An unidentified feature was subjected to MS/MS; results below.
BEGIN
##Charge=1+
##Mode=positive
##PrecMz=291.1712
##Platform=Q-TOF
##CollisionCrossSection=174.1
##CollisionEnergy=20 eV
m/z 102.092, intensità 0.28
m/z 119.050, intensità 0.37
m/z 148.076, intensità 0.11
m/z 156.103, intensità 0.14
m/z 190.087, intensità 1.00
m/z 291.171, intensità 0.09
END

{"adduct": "[M+H]+", "formula": "C16H22N2O3", "smiles": "c1(C(=O)NCCC(=O)N2CCOC(C)C2)cccc(C)c1"}
